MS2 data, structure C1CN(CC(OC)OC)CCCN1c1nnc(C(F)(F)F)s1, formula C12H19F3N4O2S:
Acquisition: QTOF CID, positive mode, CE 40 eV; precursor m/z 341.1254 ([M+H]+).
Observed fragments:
up to 5%: 80.0497 [C5H6N+], 86.0606 [C4H8NO+], 100.0759 [C5H10NO+], 112.0765 [C6H10NO+], 123.0170, 169.0047, 179.9845 [C4HF3N3S+], 220.0161 [C7H5F3N3S+], 250.0498. 5 to 30%: 82.0656 [C5H8N+], 114.0921 [C6H12NO+], 196.0163 [C5H5F3N3S+], 208.0162 [C6H5F3N3S+], 249.0430, 266.0577 [C9H11F3N3OS+], 309.0994 [C11H16F3N4OS+]. over 30%: 182.0004 [C4H3F3N3S+], 210.0321 [C8H8N3O2S+], 222.0315 [C7H7F3N3S+], 236.0473 [C8H9F3N3S+].
